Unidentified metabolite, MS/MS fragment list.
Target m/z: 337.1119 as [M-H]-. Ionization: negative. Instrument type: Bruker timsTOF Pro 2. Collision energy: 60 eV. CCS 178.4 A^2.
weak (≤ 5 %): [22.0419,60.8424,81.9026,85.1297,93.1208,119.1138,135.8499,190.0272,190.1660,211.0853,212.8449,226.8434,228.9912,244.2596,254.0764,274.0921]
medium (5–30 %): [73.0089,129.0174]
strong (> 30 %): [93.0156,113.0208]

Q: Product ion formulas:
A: 129.0174 C6H3F2O-; 113.0208 C6H3F2-
Q: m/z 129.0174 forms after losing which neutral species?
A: C9H12N4O2
Q: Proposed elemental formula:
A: C15H16F2N4O3
Q: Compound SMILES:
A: COc1c(F)ccc(F)c1C(=O)NCC1CCOC1c1ncn[nH]1
